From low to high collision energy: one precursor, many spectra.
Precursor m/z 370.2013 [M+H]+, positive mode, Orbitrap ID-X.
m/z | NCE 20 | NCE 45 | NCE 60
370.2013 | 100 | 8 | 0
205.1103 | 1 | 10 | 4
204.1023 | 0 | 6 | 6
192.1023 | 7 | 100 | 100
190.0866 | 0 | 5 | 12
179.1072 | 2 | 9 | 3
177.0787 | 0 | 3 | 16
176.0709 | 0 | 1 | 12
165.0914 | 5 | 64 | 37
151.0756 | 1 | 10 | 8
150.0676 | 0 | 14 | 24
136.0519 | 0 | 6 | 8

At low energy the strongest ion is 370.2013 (C22H28NO4+), but at high energy 192.1023 (C11H14NO2+) outgrows it.
Question: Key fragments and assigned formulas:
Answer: 205.1103 C12H15NO2+; 192.1023 C11H14NO2+; 190.0866 C11H12NO2+; 177.0787 C10H11NO2+; 176.0709 C10H10NO2+; 165.0914 C10H13O2+; 151.0756 C9H11O2+; 150.0676 C9H10O2+
Question: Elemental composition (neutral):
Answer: C22H27NO4
Question: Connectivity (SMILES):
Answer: COc1cc2c(cc1OC)C1C(C)c3ccc(OC)c(OC)c3CN1CC2
Question: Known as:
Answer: Corydaline
Question: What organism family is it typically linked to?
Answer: Papaveraceae
